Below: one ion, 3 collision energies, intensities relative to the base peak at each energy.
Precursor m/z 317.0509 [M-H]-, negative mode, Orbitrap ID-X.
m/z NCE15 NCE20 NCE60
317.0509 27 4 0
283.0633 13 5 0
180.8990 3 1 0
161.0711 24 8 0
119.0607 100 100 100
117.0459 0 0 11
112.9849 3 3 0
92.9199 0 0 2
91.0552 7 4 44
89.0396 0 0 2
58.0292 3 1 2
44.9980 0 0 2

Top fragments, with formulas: 161.0711 C9H9N2O-; 119.0607 C7H7N2-; 117.0459 C7H5N2-; 91.0552 C7H7-
Best-fit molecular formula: C16H15ClN2OS
Give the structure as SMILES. O=C(CSCc1ccc(Cl)cc1)NN=Cc1ccccc1
